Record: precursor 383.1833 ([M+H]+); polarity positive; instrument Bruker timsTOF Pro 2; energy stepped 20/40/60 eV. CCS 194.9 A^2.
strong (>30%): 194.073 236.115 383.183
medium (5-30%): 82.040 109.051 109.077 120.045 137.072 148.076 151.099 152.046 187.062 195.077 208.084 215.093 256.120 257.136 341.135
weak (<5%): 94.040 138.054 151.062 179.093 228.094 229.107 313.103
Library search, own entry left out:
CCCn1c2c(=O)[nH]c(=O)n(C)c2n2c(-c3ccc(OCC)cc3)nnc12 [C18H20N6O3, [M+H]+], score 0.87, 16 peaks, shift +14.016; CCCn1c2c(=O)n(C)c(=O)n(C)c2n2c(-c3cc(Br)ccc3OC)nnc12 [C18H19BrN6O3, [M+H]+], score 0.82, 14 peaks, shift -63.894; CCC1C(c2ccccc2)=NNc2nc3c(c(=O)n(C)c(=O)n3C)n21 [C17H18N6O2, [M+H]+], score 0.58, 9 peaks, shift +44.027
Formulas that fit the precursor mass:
C17H31ClO7 (+0.5 ppm), C19H22N6O3 (+1.8 ppm), C9H20F6N10 (-4.3 ppm), C12H27FN8OS2 (+7.1 ppm); 82 CHNOPSFCl formulas within 10 ppm
Based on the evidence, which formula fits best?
C19H22N6O3
Major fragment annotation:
341.135 C16H17N6O3+; 313.103 C14H13N6O3+
Report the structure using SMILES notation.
CCCn1c2c(=O)n(C)c(=O)n(C)c2n2c(-c3ccc(OCC)cc3)nnc12
Identified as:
3-(4-ethoxyphenyl)-5,7-dimethyl-9-propyl-5H,6H,7H,8H,9H-[1,2,4]triazolo[3,4-h]purine-6,8-dione
